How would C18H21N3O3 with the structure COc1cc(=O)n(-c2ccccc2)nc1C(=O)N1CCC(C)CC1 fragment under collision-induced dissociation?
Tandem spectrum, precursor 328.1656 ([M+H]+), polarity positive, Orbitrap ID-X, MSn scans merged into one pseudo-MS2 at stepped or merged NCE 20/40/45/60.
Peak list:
Peak: 50.0151, Intensity: 22
Peak: 51.0229, Intensity: 357
Peak: 53.0385, Intensity: 63
Peak: 55.0542, Intensity: 266
Peak: 77.0385, Intensity: 325
Peak: 83.0853, Intensity: 89
Peak: 84.0807, Intensity: 22
Peak: 95.0491, Intensity: 479
Peak: 105.0446, Intensity: 482
Peak: 126.0911, Intensity: 85
Peak: 229.0609, Intensity: 288
Peak: 328.1652, Intensity: 999
